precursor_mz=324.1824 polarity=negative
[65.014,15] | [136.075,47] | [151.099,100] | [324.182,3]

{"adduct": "[M-H]-", "candidate_formulas": "C10H27N7O3S (+0.2 ppm), C18H23N5O (-1.8 ppm), C15H29F2NO2S (+3.0 ppm), C15H32FNOS2 (-3.9 ppm); 10 CHNOPSFCl formulas within 5 ppm", "formula": "C18H23N5O", "smiles": "Cc1cc(NC(=O)NC2Cc3ccccc3C2C)c(N(C)C)nn1", "instrument": "Orbitrap ID-X, MSn scans merged into one pseudo-MS2", "collision_energy": "merged NCE 20/30/40/60"}
